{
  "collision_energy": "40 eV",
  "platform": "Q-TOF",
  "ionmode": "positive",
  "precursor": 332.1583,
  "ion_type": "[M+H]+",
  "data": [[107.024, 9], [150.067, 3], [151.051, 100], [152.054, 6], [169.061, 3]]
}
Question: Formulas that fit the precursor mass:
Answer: C15H20F3N3O2 (+0.8 ppm), C13H28ClFNO3P (+9.3 ppm), C12H24F3N3O2S (-9.4 ppm), C11H27Cl2N5O2 (-9.5 ppm), C11H25NO10 (+9.6 ppm); 43 CHNOPSFCl formulas within 10 ppm
Question: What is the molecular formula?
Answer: C15H20F3N3O2
Question: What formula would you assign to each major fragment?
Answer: 151.051 C7H7N2O2+; 107.024 C5H3N2O+
Question: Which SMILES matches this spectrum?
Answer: O=C(NCC1CCCC(C(F)(F)F)C1)c1cn2c(n1)COCC2
